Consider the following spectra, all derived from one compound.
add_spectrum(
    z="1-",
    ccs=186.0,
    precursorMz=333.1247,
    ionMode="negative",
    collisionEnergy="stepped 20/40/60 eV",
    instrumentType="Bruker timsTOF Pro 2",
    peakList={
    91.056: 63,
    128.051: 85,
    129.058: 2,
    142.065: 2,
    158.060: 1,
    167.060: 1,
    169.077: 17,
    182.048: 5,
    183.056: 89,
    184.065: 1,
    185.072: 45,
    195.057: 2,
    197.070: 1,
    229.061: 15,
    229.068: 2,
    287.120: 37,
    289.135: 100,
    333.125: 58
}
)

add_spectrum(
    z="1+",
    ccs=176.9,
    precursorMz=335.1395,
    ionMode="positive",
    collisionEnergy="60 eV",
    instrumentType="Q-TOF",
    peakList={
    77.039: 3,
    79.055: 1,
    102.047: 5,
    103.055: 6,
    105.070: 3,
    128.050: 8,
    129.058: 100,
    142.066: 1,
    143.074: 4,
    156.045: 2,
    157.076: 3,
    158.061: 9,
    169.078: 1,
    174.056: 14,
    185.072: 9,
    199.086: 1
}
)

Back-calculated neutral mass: 334.1320 from 333.1247 as [M-H]-; 334.1322 from 335.1395 as [M+H]+.
Question: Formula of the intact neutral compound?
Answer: C20H18N2O3
Question: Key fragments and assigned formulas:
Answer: from the [M+H]+ precursor, 185.072 C11H9N2O+; 158.061 C10H8NO+; 129.058 C9H7N+; 128.050 C9H6N+; 103.055 C8H7+
Question: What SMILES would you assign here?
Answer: O=C(O)CN(CCc1ccccc1)C(=O)c1cccc2cnccc12
